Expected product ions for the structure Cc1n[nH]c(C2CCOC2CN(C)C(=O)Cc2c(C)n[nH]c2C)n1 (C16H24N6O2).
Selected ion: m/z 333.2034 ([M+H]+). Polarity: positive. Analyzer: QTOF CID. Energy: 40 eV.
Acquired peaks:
add_peak(109.077, 41) C6H9N2+ | add_peak(122.072, 3) C6H8N3+ | add_peak(124.088, 13) C6H10N3+ | add_peak(136.088, 15) C7H10N3+ | add_peak(137.072, 7) C7H9N2O+ | add_peak(138.103, 10) C7H12N3+ | add_peak(148.088, 3) C8H10N3+ | add_peak(166.098, 100) C8H12N3O+ | add_peak(197.141, 9) C9H17N4O+
Collision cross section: 180.9
